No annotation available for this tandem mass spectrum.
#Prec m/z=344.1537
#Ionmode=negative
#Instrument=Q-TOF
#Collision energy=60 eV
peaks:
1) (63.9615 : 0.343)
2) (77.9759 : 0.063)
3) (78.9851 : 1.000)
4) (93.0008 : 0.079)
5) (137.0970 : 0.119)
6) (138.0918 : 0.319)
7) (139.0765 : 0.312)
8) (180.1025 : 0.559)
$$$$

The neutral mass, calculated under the [M-H]- assumption, is 344.1537 + 1.0073 = 345.1610 Da.
Filtering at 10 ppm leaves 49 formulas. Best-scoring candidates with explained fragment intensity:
C16H27NO5S -0.1 ppm, 98%
C15H25FN3O3P -2.3 ppm, 88%
C9H24FN7O4S +4.4 ppm, 98%
C14H24FN5O2S -7.2 ppm, 98%
C12H23N7O3S +7.7 ppm, 98%
Fragment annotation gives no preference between C16H27NO5S and C12H23N7O3S; C16H27NO5S is the formula (-0.1 ppm, RDBE 4).
My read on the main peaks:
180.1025 C10H14NO2-, loss of C6H12O3S
139.0765 C8H11O2-, loss of C8H15NO3S
138.0918 C8H12NO-, loss of C8H14O4S
137.0970 C9H13O-, loss of C7H13NO4S
93.0008 C2H5O2S-, loss of C14H21NO3
78.9851 CH3O2S-, loss of C15H23NO3
63.9615 O2S-, loss of C16H26NO3
Best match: CS(=O)(=O)CC1CCCN1C(=O)CC1(CC(=O)O)CCCCC1 [C16H27NO5S]
